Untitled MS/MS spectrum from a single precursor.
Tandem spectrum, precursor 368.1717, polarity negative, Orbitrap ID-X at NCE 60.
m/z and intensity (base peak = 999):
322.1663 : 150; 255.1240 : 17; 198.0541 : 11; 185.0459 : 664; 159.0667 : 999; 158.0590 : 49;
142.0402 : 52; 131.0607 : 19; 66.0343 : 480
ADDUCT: [M+HCOO]-
FORMULA: C18H21N5O
SMILES: CC(C)CC(C(=O)Nc1cccc(-c2ncn[nH]2)c1)n1cccc1
